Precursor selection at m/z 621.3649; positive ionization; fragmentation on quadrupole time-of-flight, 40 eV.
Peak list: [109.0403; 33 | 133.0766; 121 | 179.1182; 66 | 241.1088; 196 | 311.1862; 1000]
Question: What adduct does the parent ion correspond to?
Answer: [2M+H]+
Question: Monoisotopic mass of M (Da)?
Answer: 310.1794
Question: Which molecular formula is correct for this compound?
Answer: C18H22N4O
Question: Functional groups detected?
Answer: amide; nitrile; benzene ring; pyrazole
Question: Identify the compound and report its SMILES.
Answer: CCC(CC)n1ncc(C(=O)Nc2ccccc2CC#N)c1C
Question: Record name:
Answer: N-[2-(cyanomethyl)phenyl]-5-methyl-1-(pentan-3-yl)-1H-pyrazole-4-carboxamide
